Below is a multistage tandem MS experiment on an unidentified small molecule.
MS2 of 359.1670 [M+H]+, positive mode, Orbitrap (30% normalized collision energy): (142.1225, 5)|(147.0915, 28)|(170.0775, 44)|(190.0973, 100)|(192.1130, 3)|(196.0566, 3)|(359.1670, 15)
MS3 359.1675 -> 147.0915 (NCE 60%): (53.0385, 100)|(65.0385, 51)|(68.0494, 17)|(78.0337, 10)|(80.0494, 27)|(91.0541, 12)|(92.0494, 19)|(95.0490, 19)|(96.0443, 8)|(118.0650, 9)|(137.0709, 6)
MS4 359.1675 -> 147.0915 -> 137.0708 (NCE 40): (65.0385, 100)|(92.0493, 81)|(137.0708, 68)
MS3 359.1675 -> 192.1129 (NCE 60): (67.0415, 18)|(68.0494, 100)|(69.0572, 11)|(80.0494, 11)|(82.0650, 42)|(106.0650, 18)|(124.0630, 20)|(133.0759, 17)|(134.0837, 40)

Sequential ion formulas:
C19H21F2N4O+ -(C10H10F2N2O)-> C9H11N2+
C19H21F2N4O+ -(C9H7F2N)-> C10H14N3O+
{"formula": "C19H20F2N4O", "smiles": "O=C(NCCc1cnc(C2CC2)nc1)N1CCc2c(F)ccc(F)c2C1"}
